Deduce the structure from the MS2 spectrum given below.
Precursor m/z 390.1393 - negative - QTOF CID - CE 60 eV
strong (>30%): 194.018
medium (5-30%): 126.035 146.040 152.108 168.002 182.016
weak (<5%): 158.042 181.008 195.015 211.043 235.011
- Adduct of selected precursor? [M-H]-
- Elemental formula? C20H23ClFN3O2
- Enter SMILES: c12cc(Cl)c(F)cc1[nH]cc2CCNC(=O)c1ccc(CN(CC)CC)o1
